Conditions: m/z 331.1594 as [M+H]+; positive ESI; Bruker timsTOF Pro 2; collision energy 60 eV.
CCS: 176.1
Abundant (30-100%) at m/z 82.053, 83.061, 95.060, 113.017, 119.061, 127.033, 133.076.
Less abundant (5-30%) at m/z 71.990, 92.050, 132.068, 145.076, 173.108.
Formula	C17H22N4OS
Name	2-[(1-methyl-1H-imidazol-2-yl)sulfanyl]-N-[2-(piperidin-1-yl)phenyl]acetamide
Smiles	Cn1ccnc1SCC(=O)Nc1ccccc1N1CCCCC1
